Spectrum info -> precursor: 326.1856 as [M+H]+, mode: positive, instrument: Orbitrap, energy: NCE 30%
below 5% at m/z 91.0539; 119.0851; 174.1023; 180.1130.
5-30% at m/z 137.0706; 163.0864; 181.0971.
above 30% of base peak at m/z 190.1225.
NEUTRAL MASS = 325.1790
FORMULA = C19H23N3O2
DIAGNOSTIC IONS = 91.0539 = benzyl/tropylium
SMILES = CCC(C(=O)NCCn1cnc(C2CC2)cc1=O)c1ccccc1
